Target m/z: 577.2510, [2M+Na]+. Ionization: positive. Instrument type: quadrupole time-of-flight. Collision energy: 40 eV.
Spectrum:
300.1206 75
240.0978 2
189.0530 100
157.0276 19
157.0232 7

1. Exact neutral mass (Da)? 277.1314
2. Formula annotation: C15H19NO4
3. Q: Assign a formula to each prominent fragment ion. 300.1206 C15H19NNaO4+; 189.0530 C9H10NaO3+; 157.0276 C10H5O2+
4. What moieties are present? carboxylic acid, amide, methoxy, benzene ring, piperidine
5. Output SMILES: COC(C(=O)N1CCCCC1C(=O)O)c1ccccc1
